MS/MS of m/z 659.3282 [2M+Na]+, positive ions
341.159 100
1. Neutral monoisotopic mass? 318.1692
2. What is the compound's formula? C16H22N4O3
3. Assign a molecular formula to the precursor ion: C32H44N8NaO6+
4. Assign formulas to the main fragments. 341.159 C16H22N4NaO3+
5. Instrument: Bruker timsTOF Pro 2
6. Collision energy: 20 eV
7. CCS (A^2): 251.9
